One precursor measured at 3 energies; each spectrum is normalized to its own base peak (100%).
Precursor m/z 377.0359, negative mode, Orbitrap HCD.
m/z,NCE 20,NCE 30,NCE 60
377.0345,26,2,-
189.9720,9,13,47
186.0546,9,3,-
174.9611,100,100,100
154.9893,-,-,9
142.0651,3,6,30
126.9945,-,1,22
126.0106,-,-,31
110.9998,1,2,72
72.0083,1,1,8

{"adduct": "[M-H]-", "formula": "C17H15ClN2O4S", "name": "2-(4-chlorobenzenesulfonamido)-3-(1H-indol-3-yl)propanoic acid", "smiles": "O=C(O)C(Cc1c[nH]c2ccccc12)NS(=O)(=O)c1ccc(Cl)cc1"}
